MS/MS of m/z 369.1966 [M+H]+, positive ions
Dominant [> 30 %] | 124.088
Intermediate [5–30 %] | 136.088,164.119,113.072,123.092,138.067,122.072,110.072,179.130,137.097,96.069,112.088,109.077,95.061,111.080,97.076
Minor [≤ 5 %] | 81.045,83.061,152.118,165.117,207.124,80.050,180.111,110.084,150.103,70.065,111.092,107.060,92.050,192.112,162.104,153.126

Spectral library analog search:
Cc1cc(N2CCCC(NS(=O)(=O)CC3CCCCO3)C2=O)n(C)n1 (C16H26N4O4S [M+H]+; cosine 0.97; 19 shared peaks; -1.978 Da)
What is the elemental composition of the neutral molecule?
C17H28N4O3S
What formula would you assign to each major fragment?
164.119 C9H14N3+, 138.067 C6H8N3O+, 136.088 C7H10N3+, 124.088 C6H10N3+, 123.092 C7H11N2+, 122.072 C6H8N3+, 113.072 C5H9N2O+, 110.072 C5H8N3+
Propose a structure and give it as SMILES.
Cc1cc(N2CCCC(NS(=O)(=O)CC3CCCCC3)C2=O)n(C)n1
Instrument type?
Bruker timsTOF Pro 2
Energy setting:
60 eV
Collision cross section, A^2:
192.6
